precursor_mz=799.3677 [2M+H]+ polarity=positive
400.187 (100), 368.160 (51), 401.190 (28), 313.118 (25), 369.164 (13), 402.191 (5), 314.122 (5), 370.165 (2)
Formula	C21H25N3O5
Precursor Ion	C42H51N6O10+
Fragments	400.187 C21H26N3O5+; 368.160 C20H22N3O4+; 313.118 C17H17N2O4+
Rdbe	11
Smiles	COCCn1cc(C(=O)Nc2cccc(C(=O)N3CCOCC3)c2C)ccc1=O
Instrument	Bruker timsTOF Pro 2
Collision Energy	20/40/60 eV combined
Ccs	275.7
